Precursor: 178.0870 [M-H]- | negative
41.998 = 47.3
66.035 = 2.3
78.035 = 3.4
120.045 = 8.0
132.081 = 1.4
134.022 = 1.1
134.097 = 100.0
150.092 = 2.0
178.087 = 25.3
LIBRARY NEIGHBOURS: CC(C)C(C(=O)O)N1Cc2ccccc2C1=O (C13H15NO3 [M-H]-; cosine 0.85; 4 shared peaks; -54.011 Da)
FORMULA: C10H13NO2
FRAGMENTS: 134.097 C9H12N-, 120.045 C7H6NO-, 78.035 C5H4N-
SMILES: C(#N)C1(C(=O)O)CC2CCC1CC2
INSTRUMENT: Orbitrap ID-X, MSn scans merged into one pseudo-MS2
COLLISION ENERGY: NCE 15/20/40/60 merged
